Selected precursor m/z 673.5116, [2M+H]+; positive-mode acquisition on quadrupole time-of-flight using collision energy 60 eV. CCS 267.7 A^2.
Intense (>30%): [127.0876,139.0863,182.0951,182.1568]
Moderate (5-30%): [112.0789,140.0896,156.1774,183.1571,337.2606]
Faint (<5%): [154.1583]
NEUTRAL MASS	336.2525
FORMULA	C18H32N4O2
FRAGMENTS	182.1568 C11H20NO+; 156.1774 C10H22N+; 127.0876 C6H11N2O+
GROUPS	methoxy, urea, pyrazole
NAME	N-{[1-(2-methoxyethyl)-1H-pyrazol-4-yl]methyl}-3,3,5,5-tetramethylazepane-1-carboxamide
SMILES	CC1(C)CN(C(=O)NCc2cnn(CCOC)c2)CCC(C)(C)C1
